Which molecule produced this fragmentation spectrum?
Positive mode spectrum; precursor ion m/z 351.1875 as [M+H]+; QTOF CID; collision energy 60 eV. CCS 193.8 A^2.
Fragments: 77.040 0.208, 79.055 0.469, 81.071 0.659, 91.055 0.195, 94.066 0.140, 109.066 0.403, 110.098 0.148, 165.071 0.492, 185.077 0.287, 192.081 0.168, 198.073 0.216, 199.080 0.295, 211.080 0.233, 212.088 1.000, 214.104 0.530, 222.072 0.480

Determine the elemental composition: C22H23FN2O
Proposed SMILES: O=C(C1CC12CCNCC2)N1CCc2cc(-c3cccc(F)c3)ccc21
